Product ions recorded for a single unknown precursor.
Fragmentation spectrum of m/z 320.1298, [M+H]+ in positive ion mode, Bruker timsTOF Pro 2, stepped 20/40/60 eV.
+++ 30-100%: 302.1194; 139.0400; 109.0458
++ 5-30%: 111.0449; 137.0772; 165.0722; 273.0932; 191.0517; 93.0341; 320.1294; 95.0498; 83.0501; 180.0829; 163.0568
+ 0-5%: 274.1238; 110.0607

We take [M+H]+, so the intact neutral weighs 320.1298 - 1.0073 = 319.1225 Da.
Elemental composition C17H18FNO4 (+1.7 ppm, RDBE 9), picked from 45 formulas within 10 ppm.
Fragment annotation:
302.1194 C17H17FNO3+, loss of water (H2O)
273.0932 C16H14FO3+, loss of CH5NO
165.0722 C10H10FO+, loss of C7H9NO3
137.0772 C9H10F+, loss of C8H9NO4
109.0458 C7H6F+, loss of C10H13NO4; fluorobenzyl
Fragment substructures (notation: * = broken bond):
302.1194 *C(=O)c1oc(CNC(=O)C(C)Cc2cccc(F)c2)cc1C
165.0722 *C(=O)C(C)Cc1cccc(F)c1
137.0772 *C(C)Cc1cccc(F)c1
109.0458 *Cc1cccc(F)c1
Spectrum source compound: C(=O)(O)c1oc(CNC(=O)C(C)Cc2cccc(F)c2)cc1C, C17H18FNO4.
